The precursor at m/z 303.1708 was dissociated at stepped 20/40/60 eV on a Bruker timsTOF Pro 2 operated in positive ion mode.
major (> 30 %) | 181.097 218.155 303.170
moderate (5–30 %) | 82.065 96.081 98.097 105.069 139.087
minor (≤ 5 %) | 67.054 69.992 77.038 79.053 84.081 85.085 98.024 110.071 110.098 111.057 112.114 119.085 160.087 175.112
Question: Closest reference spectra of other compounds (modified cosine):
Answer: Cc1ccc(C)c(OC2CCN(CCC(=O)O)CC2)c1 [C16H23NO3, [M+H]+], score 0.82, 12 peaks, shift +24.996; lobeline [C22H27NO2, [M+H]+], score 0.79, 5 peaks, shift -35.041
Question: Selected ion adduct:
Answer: [M+H-NH3]+
Question: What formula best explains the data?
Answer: C17H25N3O3
Question: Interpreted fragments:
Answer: 218.155 C14H20NO+; 181.097 C9H13N2O2+; 139.087 C7H11N2O+; 98.097 C6H12N+; 96.081 C6H10N+
Question: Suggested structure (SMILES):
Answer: C1CN(CCC(=O)NC(N)=O)CCC1Oc1cc(C)ccc1C
Question: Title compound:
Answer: {3-[4-(2,5-dimethylphenoxy)piperidin-1-yl]propanoyl}urea
